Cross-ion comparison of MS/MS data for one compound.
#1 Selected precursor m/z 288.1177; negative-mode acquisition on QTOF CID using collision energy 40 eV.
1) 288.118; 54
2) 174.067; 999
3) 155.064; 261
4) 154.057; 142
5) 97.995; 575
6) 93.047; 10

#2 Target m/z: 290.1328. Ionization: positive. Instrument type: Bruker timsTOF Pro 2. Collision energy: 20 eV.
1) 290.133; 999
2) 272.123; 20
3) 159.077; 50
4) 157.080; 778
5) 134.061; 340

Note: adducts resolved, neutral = 289.1250 from 288.1177 as [M-H]-, 289.1255 from 290.1328 as [M+H]+.
Question: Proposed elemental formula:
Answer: C15H19N3OS
Question: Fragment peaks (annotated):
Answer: from the [M+H]+ precursor, 157.080 C7H13N2S+; 134.061 C8H8NO+
Question: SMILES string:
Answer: CC(C)(C)c1csc(NC(=O)CCc2cccnc2)n1
